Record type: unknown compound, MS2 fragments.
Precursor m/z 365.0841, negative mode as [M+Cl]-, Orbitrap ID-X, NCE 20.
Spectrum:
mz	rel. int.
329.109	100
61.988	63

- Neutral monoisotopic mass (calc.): 330.1150
- Calculated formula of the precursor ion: C16H18ClN4O2S-
- Fragmentation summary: 329.109 C16H17N4O2S-
- Peak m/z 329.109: C16H17N4O2S-
- Neutral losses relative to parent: ClH (hydrogen chloride) to 329.109
- Molecular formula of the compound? C16H18N4O2S
- Degrees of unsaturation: 10
- Which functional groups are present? amide; thioether; benzene ring; pyrazole
- Propose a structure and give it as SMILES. CC(=O)Nc1c2c(nn1CC(=O)NCc1ccccc1)CSC2
